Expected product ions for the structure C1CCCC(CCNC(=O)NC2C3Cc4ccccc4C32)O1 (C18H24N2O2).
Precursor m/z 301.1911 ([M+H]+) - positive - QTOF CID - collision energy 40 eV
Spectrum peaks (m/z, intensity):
peak_mz = np.array([146.0967,138.0919,129.0703,128.0625,127.0546,113.0965,111.0810,95.0861])
h = np.array([19,6,100,17,6,4,8,16])
ann = ["C10H12N+","C8H12NO+","C10H9+","C10H8+","C10H7+","C7H13O+","C7H11O+","C7H11+"]
